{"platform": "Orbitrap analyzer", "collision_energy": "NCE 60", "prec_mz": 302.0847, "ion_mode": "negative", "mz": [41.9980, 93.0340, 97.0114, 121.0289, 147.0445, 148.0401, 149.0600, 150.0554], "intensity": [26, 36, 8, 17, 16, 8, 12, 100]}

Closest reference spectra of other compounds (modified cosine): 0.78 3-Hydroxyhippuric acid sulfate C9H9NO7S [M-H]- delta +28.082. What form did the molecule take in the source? [M-H]-. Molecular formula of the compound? C16H17NO3S. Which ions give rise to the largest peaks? 150.0554 C8H8NO2-, 93.0340 C6H5O-, 41.9980 CNO-. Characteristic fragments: 41.9980 = cyanate. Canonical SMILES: O=C(Cc1cccs1)NCC1(O)CCOc2ccccc21.
